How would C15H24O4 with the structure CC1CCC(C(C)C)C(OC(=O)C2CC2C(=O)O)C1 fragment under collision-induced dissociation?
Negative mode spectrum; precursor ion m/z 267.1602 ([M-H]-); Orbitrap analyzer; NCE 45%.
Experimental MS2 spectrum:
Major [over 30%]: 67.0183 [C4H3O-] | Moderate [5 to 30%]: 85.0288 [C4H5O2-] 153.1276 [C10H17O-] 155.1433 [C10H19O-] | Minor [up to 5%]: 41.0027 [C2HO-] 111.0081 [C5H3O3-] 267.1591 [C15H23O4-]
